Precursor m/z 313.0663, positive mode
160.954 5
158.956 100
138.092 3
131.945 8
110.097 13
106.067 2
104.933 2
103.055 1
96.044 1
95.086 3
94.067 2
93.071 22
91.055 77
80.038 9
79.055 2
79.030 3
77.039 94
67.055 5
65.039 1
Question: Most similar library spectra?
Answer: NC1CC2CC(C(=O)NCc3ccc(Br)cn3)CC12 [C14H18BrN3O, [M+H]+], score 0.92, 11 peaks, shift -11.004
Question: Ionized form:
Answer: [M+H]+
Question: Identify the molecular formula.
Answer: C12H17BrN4O
Question: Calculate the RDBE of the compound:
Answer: 6
Question: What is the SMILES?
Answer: NC1CC2CC(C(=O)NCc3[nH]ncc3Br)CC12
Question: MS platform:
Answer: Bruker timsTOF Pro 2
Question: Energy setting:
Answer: 60 eV
Question: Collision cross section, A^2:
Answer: 167.6
